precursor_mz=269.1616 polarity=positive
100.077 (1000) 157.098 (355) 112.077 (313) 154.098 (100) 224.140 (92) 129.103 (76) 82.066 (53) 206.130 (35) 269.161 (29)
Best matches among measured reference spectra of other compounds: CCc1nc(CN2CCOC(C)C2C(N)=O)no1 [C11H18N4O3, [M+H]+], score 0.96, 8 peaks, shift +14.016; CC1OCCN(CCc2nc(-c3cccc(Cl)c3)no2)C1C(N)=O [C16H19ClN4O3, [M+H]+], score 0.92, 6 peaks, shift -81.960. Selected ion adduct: [M+H]+. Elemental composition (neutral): C12H20N4O3. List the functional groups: amide, tertiary amine, morpholine. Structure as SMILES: CCCc1nc(CN2CCOC(C)C2C(N)=O)no1. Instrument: Bruker timsTOF Pro 2. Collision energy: 20/40/60 eV combined. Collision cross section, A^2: 162.2.
